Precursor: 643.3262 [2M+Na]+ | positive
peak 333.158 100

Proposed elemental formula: C19H22N2O2. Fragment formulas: 333.158 C19H22N2NaO2+. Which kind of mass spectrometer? Bruker timsTOF Pro 2. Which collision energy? 20 eV. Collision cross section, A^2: 246.3.
